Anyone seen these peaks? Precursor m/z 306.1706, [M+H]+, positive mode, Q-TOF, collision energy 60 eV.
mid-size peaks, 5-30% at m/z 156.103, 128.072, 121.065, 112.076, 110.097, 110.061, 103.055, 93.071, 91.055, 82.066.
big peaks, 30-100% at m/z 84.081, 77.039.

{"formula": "C17H23NO4", "smiles": "C(C)(Oc1ccccc1)C(=O)N1CCCC(C(=O)OCC)C1"}
